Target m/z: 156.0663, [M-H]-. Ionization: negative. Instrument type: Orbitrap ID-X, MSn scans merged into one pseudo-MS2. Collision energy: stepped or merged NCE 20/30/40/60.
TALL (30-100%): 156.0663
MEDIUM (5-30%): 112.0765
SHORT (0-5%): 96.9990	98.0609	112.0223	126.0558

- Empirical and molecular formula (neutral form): C7H11NO3
- Annotate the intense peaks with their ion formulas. 126.0558 C6H8NO2-, 112.0765 C6H10NO-
- Structure, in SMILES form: N1(CC)CC(C(=O)O)CC1=O
- Name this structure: 1-ethyl-5-oxopyrrolidine-3-carboxylic acid
